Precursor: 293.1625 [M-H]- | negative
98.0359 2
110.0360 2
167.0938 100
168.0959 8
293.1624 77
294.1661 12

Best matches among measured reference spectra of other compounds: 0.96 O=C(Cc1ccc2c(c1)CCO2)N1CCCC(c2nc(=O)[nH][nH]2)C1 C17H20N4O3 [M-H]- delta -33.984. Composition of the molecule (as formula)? C14H22N4O3. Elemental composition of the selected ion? C14H21N4O3-. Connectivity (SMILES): O=C(COC1CCCC1)N1CCCC(c2nc(=O)[nH][nH]2)C1. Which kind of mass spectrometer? Bruker timsTOF Pro 2. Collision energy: 20/40/60 eV combined. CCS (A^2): 172.0.
